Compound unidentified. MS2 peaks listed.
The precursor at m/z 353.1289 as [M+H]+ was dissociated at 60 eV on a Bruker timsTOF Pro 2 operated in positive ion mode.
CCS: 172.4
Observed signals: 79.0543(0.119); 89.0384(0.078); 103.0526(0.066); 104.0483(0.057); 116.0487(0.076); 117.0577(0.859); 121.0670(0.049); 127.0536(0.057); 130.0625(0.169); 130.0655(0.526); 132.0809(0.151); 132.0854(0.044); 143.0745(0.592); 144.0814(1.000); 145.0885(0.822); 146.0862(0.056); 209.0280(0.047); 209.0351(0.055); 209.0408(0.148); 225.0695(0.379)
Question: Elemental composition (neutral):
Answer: C15H20N4O4S
Question: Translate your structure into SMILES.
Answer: COCCc1noc(CN2CCCc3ccc(S(N)(=O)=O)cc32)n1
Question: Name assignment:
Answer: 1-{[3-(2-methoxyethyl)-1,2,4-oxadiazol-5-yl]methyl}-1,2,3,4-tetrahydroquinoline-7-sulfonamide
